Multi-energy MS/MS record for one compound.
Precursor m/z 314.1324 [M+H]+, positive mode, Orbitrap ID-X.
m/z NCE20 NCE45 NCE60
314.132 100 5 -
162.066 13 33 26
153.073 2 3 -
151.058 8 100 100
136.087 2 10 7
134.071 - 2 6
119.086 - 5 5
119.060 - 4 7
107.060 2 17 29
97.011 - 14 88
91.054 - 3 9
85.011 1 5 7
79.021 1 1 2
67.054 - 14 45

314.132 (C17H20N3OS+) is most intense at low collision energy but is overtaken by 151.058 (C9H11S+) at high collision energy.
FRAGMENTS	162.066 C8H8N3O+, 151.058 C9H11S+, 136.087 C7H10N3+, 107.060 C6H7N2+, 97.011 C5H5S+, 67.054 C5H7+
FORMULA	C17H19N3OS
SMILES	O=C(N1CCc2ncncc2C1)C1(c2cccs2)CCCC1
